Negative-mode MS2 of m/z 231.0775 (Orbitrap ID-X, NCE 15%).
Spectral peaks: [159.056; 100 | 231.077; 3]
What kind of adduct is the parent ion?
[M-H]-
Elemental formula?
C12H12N2O3
Connectivity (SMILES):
Cc1nc2ccccc2c(=O)n1CCC(=O)O
Give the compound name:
3-(2-METHYL-4-OXO-4H-QUINAZOLIN-3-YL)-PROPIONIC ACID
